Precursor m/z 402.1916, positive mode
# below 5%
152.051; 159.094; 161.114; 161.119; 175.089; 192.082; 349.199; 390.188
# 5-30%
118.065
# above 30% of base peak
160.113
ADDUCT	[M+Na]+
CANDIDATE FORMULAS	C20H30ClN3O2 (-0.7 ppm), C18H34FNO2S2 (+2.3 ppm), C15H30ClF4N3O (+2.7 ppm), C21H25N5O2 (+4.1 ppm), C13H24F3N9O (-8.5 ppm); 43 CHNOPSFCl formulas within 10 ppm
FORMULA	C21H25N5O2
FRAGMENTS	160.113 C11H14N+, 118.065 C8H8N+
GROUPS	amide; aniline nitrogen; benzene ring; pyrrolidine; pyrazole
SMILES	Cc1cnn(Cc2cc(C(=O)N(C)Cc3ccccc3N3CCCC3)no2)c1
INSTRUMENT	Bruker timsTOF Pro 2
COLLISION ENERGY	40 eV
CCS	202.4
